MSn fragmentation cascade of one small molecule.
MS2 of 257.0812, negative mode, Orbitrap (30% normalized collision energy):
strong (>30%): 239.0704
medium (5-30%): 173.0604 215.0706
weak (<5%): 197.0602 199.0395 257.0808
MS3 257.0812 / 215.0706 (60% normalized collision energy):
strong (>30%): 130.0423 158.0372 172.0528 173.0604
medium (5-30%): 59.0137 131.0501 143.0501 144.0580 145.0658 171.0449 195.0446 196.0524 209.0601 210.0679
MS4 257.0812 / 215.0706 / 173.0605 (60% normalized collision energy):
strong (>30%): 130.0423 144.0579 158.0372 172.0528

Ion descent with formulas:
C15H13O4-, minus C2H2O gives C13H11O3-, minus C2H2O gives C11H9O2-
{"adduct": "[M-H]-", "formula": "C15H14O4", "class": "Naphthalenes / Naphthols and derivatives", "smiles": "CC(=O)c1c(O)cc2cccc3c2c1CC(C)(O)O3", "name": "Beijinchrome D"}
